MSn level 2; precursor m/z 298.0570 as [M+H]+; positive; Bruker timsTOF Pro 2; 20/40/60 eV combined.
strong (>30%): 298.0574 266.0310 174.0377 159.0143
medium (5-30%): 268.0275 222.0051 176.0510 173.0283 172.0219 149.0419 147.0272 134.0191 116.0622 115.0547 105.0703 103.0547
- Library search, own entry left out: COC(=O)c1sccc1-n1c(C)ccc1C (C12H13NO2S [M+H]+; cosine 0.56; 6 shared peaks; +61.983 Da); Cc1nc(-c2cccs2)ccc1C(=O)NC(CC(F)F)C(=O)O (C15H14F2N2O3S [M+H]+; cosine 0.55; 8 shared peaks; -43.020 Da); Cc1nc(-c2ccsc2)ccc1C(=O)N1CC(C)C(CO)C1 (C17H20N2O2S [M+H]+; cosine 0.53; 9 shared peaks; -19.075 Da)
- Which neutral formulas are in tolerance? C13H15NO3S2 (+1.3 ppm), C11H6F3N5O2 (+8.0 ppm), C11H4FN9O (-8.6 ppm), C13H7F4N3O (-9.4 ppm), C11H14F3NOS2 (+9.5 ppm); 49 CHNOPSFCl formulas within 10 ppm
- Predicted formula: C13H15NO3S2
- Fragment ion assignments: 266.0310 C12H12NO2S2+; 174.0377 C10H8NS+; 172.0219 C10H6NS+
- What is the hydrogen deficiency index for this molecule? 7
- Which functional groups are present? sulfone, methoxy, benzene ring, thiazole
- Which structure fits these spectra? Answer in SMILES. COCCS(=O)(=O)c1nc(-c2ccc(C)cc2)cs1
